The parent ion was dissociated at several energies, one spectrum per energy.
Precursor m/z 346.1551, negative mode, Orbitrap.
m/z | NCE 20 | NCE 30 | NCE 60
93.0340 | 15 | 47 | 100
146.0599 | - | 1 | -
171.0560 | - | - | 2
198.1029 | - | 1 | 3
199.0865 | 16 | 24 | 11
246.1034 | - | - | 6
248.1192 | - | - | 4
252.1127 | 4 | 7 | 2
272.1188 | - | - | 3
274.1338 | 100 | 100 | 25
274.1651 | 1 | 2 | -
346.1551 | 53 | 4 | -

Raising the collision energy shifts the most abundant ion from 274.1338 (C18H16N3-) to 93.0340 (C6H5O-).
{"adduct": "[M-H]-", "formula": "C21H21N3O2", "smiles": "CC(Oc1ccccc1)C(=O)Nc1cccc(-c2cnc3n2CCC3)c1"}
